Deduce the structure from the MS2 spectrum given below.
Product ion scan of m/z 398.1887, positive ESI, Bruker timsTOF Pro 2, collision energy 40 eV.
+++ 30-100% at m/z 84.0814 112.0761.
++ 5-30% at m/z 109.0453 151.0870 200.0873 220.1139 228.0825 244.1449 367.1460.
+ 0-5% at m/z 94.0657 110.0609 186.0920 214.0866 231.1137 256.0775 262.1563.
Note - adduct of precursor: [M+H]+. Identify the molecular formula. C22H24FN3O3. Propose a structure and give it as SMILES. CNC(=O)c1cccc(NC(=O)C2CCCN(C(=O)Cc3ccc(F)cc3)C2)c1.
